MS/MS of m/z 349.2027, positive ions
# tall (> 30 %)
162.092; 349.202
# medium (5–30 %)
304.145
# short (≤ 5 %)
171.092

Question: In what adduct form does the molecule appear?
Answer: [M+H]+
Question: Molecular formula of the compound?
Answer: C21H24N4O
Question: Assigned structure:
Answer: CN(C)Cc1ccccc1C(=O)NCc1cccc(-c2cnn(C)c2)c1
Question: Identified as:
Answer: 2-[(dimethylamino)methyl]-N-{[3-(1-methyl-1H-pyrazol-4-yl)phenyl]methyl}benzamide
Question: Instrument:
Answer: Bruker timsTOF Pro 2
Question: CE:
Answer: 20 eV
Question: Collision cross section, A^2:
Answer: 190.4
